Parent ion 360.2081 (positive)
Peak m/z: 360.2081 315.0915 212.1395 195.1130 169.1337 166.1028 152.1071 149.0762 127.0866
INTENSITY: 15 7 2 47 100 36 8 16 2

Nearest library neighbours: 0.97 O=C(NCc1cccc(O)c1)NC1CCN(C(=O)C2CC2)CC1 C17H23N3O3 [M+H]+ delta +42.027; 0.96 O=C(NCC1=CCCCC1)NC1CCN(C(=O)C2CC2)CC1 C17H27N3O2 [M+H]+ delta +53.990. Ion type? [M+H]+. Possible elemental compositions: C20H26FN3O2 (-0.2 ppm), C11H28F2N7O2P (-0.5 ppm), C12H30FN5O4S (+1.6 ppm), C15H27ClFN7 (+2.2 ppm); 19 CHNOPSFCl formulas within 5 ppm. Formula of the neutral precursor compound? C20H26FN3O2. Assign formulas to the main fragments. 195.1130 C10H15N2O2+, 169.1337 C9H17N2O+, 166.1028 C10H13FN+. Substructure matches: amide, urea, benzene ring, piperidine, aryl fluoride. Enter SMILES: O=C(NCC1(c2ccc(F)cc2)CC1)NC1CCN(C(=O)C2CC2)CC1. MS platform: Orbitrap ID-X. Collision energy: NCE 15%.
